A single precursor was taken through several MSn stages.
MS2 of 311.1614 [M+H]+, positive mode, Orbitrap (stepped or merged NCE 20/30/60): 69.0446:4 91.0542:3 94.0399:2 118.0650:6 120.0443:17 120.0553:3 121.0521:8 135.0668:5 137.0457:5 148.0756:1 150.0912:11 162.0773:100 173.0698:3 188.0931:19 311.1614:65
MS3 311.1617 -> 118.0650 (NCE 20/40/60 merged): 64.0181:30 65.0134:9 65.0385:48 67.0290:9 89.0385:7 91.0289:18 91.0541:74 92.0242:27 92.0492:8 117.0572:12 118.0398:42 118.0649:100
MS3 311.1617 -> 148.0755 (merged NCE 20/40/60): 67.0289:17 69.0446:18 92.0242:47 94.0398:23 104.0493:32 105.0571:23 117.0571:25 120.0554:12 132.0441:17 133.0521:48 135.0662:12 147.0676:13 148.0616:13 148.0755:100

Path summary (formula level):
C16H19N6O+ -(C8H11N5O)-> C8H8N+
C16H19N6O+ -(C7H9N5)-> C9H10NO+
Question: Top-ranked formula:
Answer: C16H18N6O
Question: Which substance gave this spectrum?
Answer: 4-amino-2-[4-(2-methoxyphenyl)-1-piperazinyl]-5-pyrimidinecarbonitrile
Question: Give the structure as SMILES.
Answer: COc1ccccc1N1CCN(c2ncc(C#N)c(N)n2)CC1
